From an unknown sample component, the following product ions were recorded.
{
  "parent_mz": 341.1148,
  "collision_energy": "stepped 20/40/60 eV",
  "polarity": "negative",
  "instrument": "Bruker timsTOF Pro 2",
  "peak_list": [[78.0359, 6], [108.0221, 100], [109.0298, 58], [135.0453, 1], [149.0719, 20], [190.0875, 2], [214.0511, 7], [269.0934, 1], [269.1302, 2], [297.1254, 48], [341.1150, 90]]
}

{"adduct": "[M-H]-", "formula": "C18H18N2O5", "smiles": "CCN(CC1COc2ccccc2O1)C(=O)c1ccc(C(=O)O)nc1"}
